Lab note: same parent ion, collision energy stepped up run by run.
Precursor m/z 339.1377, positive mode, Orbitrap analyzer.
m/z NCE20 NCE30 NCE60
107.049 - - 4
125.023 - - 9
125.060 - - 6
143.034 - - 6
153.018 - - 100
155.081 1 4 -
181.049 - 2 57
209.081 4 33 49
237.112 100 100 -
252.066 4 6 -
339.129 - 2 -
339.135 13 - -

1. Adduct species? [M+H]+
2. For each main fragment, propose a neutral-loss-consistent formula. 237.112 C13H17O4+, 209.081 C11H13O4+
3. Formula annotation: C16H22N2O4S
4. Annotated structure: CCOc1cc(C(=O)NC2=NCCS2)cc(OCC)c1OCC
